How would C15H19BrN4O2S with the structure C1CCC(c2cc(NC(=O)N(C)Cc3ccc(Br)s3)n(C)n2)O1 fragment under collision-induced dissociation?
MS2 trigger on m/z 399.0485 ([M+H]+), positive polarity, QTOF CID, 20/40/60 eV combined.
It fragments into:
strong (>30%): 174.9216 [C5H4BrS+] 176.0828 [C9H10N3O+] 194.0931 [C9H12N3O2+] 399.0499 [C15H20BrN4O2S+]
medium (5-30%): 96.0036 [C5H4S+] 133.0766 [C8H9N2+] 135.0562 [C7H7N2O+] 136.0512 [C6H6N3O+] 164.0824 [C8H10N3O+]
weak (<5%): 92.0502 [C6H6N+] 106.0660 [C7H8N+] 118.0534 [C7H6N2+]
CCS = 187.7
